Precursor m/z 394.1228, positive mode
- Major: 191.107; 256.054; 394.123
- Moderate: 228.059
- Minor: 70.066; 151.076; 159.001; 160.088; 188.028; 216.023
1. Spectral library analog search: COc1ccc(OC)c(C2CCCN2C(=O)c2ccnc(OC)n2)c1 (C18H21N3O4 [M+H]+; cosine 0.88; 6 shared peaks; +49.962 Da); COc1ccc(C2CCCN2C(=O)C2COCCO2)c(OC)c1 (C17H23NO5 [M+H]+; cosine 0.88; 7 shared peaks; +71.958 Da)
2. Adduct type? [M+H]+
3. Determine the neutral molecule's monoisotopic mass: 393.1143
4. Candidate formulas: C20H21ClFNO4 (+3.1 ppm), C17H23Cl2F2N3O (-7.9 ppm), C18H20ClF4NO2 (+9.3 ppm); 147 CHNOPSFCl formulas within 10 ppm
5. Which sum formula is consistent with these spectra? C20H21ClFNO4
6. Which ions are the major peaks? 256.054 C12H12ClFNO2+; 228.059 C11H12ClFNO+; 70.066 C4H8N+
7. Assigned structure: COc1ccc(C2CCCN2C(=O)COc2ccc(F)cc2Cl)cc1OC
8. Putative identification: 2-(2-chloro-4-fluorophenoxy)-1-[2-(3,4-dimethoxyphenyl)pyrrolidin-1-yl]ethan-1-one
9. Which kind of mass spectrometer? Bruker timsTOF Pro 2
10. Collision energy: 20 eV
11. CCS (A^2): 189.1
